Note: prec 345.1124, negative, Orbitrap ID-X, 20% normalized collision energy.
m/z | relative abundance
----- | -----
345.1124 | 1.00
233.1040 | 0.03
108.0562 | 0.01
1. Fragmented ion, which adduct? [M-H]-
2. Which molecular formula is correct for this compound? C17H19ClN4O2
3. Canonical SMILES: Cc1nccc(NC2COCCC2NC(=O)c2ccc(Cl)cc2)n1
